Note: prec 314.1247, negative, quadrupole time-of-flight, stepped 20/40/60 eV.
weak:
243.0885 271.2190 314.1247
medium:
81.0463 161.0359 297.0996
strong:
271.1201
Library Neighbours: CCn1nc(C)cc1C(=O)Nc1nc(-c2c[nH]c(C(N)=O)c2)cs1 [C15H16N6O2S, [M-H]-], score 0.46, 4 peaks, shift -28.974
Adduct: [M-H]-
Candidate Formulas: C10H26ClN5S2 (+0.5 ppm), C15H17N5O3 (-3.7 ppm), C12H27Cl2N3S (+5.4 ppm), C12H26FNO3S2 (-5.8 ppm), C16H15F2N5 (+7.7 ppm); 36 CHNOPSFCl formulas within 10 ppm
Formula: C15H17N5O3
Precursor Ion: C15H16N5O3-
Neutral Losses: CHNO (isocyanic acid) to 271.1201
Smiles: c1cc(NC(=O)c2cc(C)nn2CC)cc(C(=O)NC(N)=O)c1
